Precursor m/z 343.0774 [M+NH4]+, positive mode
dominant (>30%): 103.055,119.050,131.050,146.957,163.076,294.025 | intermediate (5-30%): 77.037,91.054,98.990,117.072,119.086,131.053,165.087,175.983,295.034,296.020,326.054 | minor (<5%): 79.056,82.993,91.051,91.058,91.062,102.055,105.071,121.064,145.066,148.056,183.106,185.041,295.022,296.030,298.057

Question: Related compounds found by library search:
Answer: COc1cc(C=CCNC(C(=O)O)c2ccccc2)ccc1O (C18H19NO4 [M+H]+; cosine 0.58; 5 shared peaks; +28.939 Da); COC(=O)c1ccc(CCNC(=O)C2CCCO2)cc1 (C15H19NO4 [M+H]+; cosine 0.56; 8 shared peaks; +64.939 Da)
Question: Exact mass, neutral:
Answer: 325.0442
Question: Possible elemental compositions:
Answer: C9H16ClN5O2S2 (+0.6 ppm), C10H11F3N3O4P (-1.1 ppm), C14H15NO4S2 (-2.1 ppm); 81 CHNOPSFCl formulas within 10 ppm
Question: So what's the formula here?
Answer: C14H15NO4S2
Question: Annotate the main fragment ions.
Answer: 295.034 C13H13NO3S2+, 294.025 C13H12NO3S2+, 163.076 C10H11O2+, 146.957 C4H3O2S2+, 131.050 C9H7O+, 119.050 C8H7O+, 103.055 C8H7+, 91.054 C7H7+
Question: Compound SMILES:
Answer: COC(=O)c1ccc(CCNS(=O)(=O)c2cccs2)cc1
Question: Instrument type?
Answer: Bruker timsTOF Pro 2
Question: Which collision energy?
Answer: stepped 20/40/60 eV
Question: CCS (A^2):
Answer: 173.6
